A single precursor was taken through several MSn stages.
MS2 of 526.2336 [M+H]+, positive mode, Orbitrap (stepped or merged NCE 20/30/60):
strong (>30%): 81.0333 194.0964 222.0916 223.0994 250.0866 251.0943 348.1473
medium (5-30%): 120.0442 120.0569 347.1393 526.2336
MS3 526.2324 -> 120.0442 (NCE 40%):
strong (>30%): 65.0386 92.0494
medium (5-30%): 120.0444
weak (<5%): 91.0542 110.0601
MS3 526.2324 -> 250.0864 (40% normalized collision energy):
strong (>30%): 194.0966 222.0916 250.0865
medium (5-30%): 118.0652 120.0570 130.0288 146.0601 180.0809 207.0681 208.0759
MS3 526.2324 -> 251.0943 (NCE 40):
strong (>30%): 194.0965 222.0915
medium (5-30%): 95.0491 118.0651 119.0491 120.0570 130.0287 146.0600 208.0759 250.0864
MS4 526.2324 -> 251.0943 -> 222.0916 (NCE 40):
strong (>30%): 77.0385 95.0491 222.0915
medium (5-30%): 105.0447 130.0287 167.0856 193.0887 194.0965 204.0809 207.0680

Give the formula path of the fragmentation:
C31H32N3O5+ -(C24H26N2O4)-> C7H6NO+
C31H32N3O5+ -(C15H20N2O3)-> C16H12NO2+
C31H32N3O5+ -(C15H19N2O3)-> C16H13NO2+ -(CHO)-> C15H12NO+
{"formula": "C31H31N3O5", "class": "Organoheterocyclic compounds > Diazanaphthalenes > Benzodiazines", "smiles": "c1cccc2c1NC(c1ccc(OC)c(COc3c(C)cc(NC(C)=O)cc3C)c1)N(Cc1ccco1)C2=O"}
